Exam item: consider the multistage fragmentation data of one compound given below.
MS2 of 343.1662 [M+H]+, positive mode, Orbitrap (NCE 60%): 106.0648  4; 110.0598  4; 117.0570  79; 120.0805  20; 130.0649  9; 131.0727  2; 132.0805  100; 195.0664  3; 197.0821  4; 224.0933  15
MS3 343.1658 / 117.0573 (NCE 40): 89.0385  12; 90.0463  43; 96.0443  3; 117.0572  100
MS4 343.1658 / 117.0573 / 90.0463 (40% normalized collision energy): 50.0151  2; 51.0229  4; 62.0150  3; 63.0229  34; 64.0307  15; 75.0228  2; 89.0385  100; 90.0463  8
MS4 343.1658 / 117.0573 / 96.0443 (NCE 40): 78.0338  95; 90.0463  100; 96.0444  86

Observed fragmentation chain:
C20H19N6+, minus C12H12N5 gives C8H7N+, minus CHN gives C7H6+
Q: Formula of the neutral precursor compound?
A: C20H18N6
Q: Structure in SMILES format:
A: c1ccc(-n2ncc3c(N4CCC(c5ccccn5)C4)ncnc32)cc1
